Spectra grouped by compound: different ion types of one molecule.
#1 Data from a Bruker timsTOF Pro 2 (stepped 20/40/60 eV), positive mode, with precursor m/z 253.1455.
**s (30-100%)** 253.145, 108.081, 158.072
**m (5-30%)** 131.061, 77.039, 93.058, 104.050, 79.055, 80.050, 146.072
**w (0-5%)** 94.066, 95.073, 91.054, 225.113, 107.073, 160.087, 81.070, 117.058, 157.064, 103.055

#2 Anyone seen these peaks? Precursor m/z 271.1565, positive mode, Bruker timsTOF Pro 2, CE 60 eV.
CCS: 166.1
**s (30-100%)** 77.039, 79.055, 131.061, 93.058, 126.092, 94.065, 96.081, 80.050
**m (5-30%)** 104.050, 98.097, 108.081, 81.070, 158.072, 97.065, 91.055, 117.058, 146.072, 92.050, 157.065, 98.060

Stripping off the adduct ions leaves 270.1488 from 253.1455 as [M+H-H2O]+; 270.1492 from 271.1565 as [M+H]+.
- Elemental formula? C15H18N4O
- Annotate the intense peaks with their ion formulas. from the [M+H]+ precursor, 126.092 C7H12NO+, 94.065 C6H8N+, 93.058 C6H7N+, 79.055 C6H7+, 77.039 C6H5+
- Proposed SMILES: OC1CN(Cc2ncnn2-c2ccccc2)CC12CC2
- Proper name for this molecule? 5-[(1-phenyl-1H-1,2,4-triazol-5-yl)methyl]-5-azaspiro[2.4]heptan-7-ol
